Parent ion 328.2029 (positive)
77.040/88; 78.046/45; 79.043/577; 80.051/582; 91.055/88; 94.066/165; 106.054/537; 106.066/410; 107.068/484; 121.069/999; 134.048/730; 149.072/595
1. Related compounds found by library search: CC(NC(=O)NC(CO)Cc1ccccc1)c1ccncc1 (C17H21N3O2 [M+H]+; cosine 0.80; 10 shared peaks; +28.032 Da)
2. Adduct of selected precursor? [M+H]+
3. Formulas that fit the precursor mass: C9H26FN9OS (-2.7 ppm), C19H25N3O2 (+2.9 ppm), C14H26ClN7 (+5.5 ppm); 27 CHNOPSFCl formulas within 10 ppm
4. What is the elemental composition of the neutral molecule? C19H25N3O2
5. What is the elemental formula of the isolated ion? C19H26N3O2+
6. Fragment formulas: 149.072 C8H9N2O+, 134.048 C7H6N2O+, 106.054 C6H6N2+, 80.051 C5H6N+, 79.043 C5H5N+
7. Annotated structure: COc1ccc(CCC(C)NC(=O)NC(C)c2ccncc2)cc1
8. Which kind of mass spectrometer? Bruker timsTOF Pro 2
9. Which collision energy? 60 eV
10. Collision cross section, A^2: 178.1
